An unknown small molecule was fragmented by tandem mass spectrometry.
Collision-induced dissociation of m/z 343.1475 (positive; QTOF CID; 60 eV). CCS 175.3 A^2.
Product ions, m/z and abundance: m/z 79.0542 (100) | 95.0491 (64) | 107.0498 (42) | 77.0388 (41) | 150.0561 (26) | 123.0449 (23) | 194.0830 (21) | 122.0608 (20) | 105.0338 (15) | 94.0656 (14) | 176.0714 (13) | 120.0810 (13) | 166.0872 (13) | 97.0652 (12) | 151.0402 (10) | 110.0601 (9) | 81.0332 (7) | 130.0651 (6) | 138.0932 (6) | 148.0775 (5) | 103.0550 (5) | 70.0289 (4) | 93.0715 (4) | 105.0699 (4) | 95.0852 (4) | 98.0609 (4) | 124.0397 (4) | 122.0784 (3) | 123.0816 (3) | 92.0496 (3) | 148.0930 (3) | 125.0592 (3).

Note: [M+H]+ assumed; M = 343.1475 - 1.0073 = 342.1402 Da.
65 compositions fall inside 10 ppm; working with C16H20F2N2O4 (+3.2 ppm; RDBE 7).
Fragment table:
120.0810 C8H10N+, loss of C8H11F2NO4
105.0338 C7H5O+, loss of C9H16F2N2O3
97.0652 C6H9O+, loss of C10H12F2N2O3
95.0491 C6H7O+, loss of C10H14F2N2O3
94.0656 C6H8N+, loss of C10H13F2NO4
79.0542 C6H7+, loss of C10H14F2N2O4
77.0388 C6H5+, loss of C10H16F2N2O4
Fragments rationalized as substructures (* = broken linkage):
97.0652 *C1C2CCC(O2)C1*
95.0491 *C1C2CCC(O2)C1*
Result: 4-{1-[3-(2,2-difluoroethyl)azetidin-1-yl]-1-oxopropan-2-yl}-10-oxa-4-azatricyclo[5.2.1.0,2,6]decane-3,5-dione | C16H20F2N2O4 | C1C(CC(F)F)CN1C(=O)C(C)N1C(=O)C2C3CCC(O3)C2C1=O
